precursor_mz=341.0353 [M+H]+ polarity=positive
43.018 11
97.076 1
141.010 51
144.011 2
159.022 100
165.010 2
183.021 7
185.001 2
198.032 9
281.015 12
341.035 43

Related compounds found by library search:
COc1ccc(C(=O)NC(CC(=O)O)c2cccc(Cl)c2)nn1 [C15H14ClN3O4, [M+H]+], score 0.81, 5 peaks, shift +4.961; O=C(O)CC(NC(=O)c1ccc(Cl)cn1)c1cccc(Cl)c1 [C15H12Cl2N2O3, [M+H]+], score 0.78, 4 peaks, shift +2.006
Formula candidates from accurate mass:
C12H9FN4O5S (+0.7 ppm), C14H13ClN2O4S (-1.3 ppm), C9H10F2N4O6S (-2.6 ppm), C14H11Cl2FN4O (-4.0 ppm); 69 CHNOPSFCl formulas within 5 ppm
Neutral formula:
C14H13ClN2O4S
Can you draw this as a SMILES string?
O=C(O)CC(NS(=O)(=O)c1cccnc1)c1cccc(Cl)c1
MS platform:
Orbitrap ID-X
CE:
NCE 20%
